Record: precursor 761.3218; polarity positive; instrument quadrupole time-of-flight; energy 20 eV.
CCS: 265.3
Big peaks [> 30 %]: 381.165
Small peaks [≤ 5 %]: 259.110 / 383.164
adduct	[2M+H]+
formula	C19H25FN2O3S
precursor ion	C38H51F2N4O6S2+
